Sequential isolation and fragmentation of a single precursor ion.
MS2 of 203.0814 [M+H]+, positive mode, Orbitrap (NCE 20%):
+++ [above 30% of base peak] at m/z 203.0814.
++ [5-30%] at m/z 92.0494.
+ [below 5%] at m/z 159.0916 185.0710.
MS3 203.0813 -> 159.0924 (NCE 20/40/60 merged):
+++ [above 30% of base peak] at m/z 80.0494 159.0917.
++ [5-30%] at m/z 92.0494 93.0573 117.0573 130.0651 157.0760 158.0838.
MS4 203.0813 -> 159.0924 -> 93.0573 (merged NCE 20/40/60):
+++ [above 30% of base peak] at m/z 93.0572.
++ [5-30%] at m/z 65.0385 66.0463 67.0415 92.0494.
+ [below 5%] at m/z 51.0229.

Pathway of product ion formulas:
C11H11N2O2+ -(CO2)-> C10H11N2+ -(C4H4N)-> C6H7N+
{"formula": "C11H10N2O2", "smiles": "c1ccc(C(=O)O)n1Cc1cccnc1"}
